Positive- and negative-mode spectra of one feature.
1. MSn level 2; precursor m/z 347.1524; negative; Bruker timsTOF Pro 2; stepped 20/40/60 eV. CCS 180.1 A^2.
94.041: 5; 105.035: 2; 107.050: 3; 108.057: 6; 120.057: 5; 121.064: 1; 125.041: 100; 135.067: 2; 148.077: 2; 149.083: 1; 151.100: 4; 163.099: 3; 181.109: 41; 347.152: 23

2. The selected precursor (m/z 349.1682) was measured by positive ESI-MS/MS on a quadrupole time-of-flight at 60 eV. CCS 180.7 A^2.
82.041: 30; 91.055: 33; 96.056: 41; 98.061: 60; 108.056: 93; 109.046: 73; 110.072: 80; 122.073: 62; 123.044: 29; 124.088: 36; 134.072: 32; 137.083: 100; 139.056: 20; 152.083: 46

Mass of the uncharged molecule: 348.1597 from 347.1524 as [M-H]-, 348.1609 from 349.1682 as [M+H]+.
Formula: C17H21FN4O3
Fragments: from the [M-H]- precursor, 181.109 C8H13N4O-, 125.041 C7H6FO-, 120.057 C6H6N3-, 108.057 C5H6N3-, 94.041 C4H4N3-
Smiles: Cc1ccc(F)c(OCC(=O)N(C)CC2OCCC2c2ncn[nH]2)c1
